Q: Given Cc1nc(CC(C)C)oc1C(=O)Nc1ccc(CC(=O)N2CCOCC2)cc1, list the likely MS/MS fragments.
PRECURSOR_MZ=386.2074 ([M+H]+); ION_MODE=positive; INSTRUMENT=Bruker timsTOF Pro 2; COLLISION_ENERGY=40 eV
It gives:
ABUNDANT, 30-100%: 88.076 [C4H10NO+]	138.092 [C8H12NO+]	166.087 [C9H12NO2+]	271.145 [C16H19N2O2+]
LESS ABUNDANT, 5-30%: 107.050 [C7H7O+]	110.097 [C7H12N+]	299.139 [C17H19N2O3+]
LOW ABUNDANCE, 0-5%: 70.065 [C4H8N+]	106.066 [C7H8N+]	140.107 [C8H14NO+]	160.077 [C10H10NO+]	228.138
